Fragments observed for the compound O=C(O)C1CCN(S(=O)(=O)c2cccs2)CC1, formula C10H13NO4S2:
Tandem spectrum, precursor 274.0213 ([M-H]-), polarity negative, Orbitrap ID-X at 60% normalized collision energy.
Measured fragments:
> mz=63.9620 h=14
> mz=64.9698 h=16
> mz=77.9650 h=13
> mz=81.9878 h=4
> mz=82.9956 h=100
> mz=96.9987 h=3
> mz=146.9574 h=17
> mz=161.9682 h=9
